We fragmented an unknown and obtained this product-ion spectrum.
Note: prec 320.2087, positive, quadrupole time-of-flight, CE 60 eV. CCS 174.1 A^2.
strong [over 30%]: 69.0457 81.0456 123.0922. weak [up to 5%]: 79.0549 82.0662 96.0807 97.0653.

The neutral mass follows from [M+H]+ as 320.2087 - 1.0073 = 319.2014 Da.
Accurate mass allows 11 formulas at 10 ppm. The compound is C16H25N5O2 (+1.9 ppm, 7 rings plus double bonds).
Diagnostic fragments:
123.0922 C7H11N2+, loss of C9H15N3O2
97.0653 C6H9O+, loss of C10H17N5O
81.0456 C4H5N2+, loss of C12H21N3O2
69.0457 C3H5N2+, loss of C13H21N3O2
What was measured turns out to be Cc1noc(C(NC(C)CCn2cccn2)C2CCOCC2)n1, i.e. C16H25N5O2.
